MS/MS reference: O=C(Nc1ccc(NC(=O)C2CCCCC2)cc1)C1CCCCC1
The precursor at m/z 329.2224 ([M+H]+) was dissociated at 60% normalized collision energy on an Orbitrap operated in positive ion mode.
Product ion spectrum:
mz:219.1493 int:0.31 C13H19N2O+
mz:122.0715 int:0.05
mz:109.0757 int:0.54 C6H9N2+
mz:108.0681 int:0.05 C6H8N2+
mz:97.0758 int:0.10
mz:83.0852 int:1.00 C6H11+
mz:55.0540 int:0.62 C4H7+
